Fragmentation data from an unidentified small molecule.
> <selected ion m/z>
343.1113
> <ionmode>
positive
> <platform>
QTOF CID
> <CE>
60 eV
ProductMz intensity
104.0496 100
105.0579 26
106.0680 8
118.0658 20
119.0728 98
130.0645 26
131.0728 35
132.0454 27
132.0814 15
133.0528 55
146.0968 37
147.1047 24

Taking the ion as [M+H]+, the neutral mass is 343.1113 - 1.0073 = 342.1040 Da.
Of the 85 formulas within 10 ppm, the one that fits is C18H18N2O3S (+0.6 ppm, RDBE 11).
Major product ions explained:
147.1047 C10H13N+, loss of C8H6NO3S
146.0968 C10H12N+, loss of C8H7NO3S
133.0528 C8H7NO+, loss of C10H12NO2S
132.0454 C8H6NO+, loss of C10H13NO2S
131.0728 C9H9N+, loss of C9H10NO3S
130.0645 C9H8N+, loss of C9H11NO3S
119.0728 C8H9N+, loss of C10H10NO3S
105.0579 C7H7N+, loss of C11H12NO3S
104.0496 C7H6N+, loss of C11H13NO3S
Putative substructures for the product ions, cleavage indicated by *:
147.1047 *Nc1cccc2c1CCCC2
146.0968 *Nc1cccc2c1CCCC2
133.0528 *c1ccc2c(c1)CC(=O)N2
132.0454 *c1ccc2c(c1)CC(=O)N2
Our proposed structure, O=C1Cc2cc(S(=O)(=O)Nc3cccc4c3CCCC4)ccc2N1, matches the formula C18H18N2O3S.
